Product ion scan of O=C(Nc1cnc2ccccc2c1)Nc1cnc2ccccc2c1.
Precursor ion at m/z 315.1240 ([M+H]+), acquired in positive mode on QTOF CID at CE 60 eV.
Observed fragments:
m/z 77.038: 2
m/z 89.039: 8
m/z 91.054: 5
m/z 101.038: 6
m/z 116.050: 49
m/z 118.065: 12
m/z 128.050: 26
m/z 129.058: 4
m/z 141.046: 3
m/z 142.051: 2
m/z 143.060: 7
m/z 144.044: 3
m/z 145.077: 13
m/z 171.056: 100
Collision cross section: 181.1
